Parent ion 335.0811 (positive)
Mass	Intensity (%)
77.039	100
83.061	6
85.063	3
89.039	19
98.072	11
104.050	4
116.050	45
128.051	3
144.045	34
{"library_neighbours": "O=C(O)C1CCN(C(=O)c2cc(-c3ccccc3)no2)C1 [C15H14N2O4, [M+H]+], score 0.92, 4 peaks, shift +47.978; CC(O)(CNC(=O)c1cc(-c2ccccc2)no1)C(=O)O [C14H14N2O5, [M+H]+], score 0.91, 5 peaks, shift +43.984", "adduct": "[M+H]+", "candidate_formulas": "C14H14N4O4S (+0.7 ppm), C22H10N2O2 (-1.2 ppm), C12H16F2N4OS2 (+1.4 ppm), C14H12ClFN6O (-2.1 ppm), C16H15ClN2O4 (+5.4 ppm); 98 CHNOPSFCl formulas within 10 ppm", "formula": "C14H14N4O4S", "precursor_ion": "C14H15N4O4S+", "diagnostic_ions": "77.039 = phenyl", "rdbe": "10", "smiles": "CN(C)S(=O)(=O)Cc1noc(-c2cc(-c3ccccc3)no2)n1", "name": "N,N-dimethyl-1-[5-(3-phenyl-1,2-oxazol-5-yl)-1,2,4-oxadiazol-3-yl]methanesulfonamide", "instrument": "Bruker timsTOF Pro 2", "collision_energy": "60 eV", "ccs": "178.7"}
